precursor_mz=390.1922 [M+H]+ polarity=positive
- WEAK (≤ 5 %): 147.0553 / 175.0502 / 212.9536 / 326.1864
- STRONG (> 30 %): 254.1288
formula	C22H23N5O2
fragments	254.1288 C15H16N3O+
smiles	C1CC1c1ccc(OCC2CCN(C(=O)c3cnc4ccccc4n3)CC2)nn1
instrument	Orbitrap ID-X
collision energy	20% (normalized)
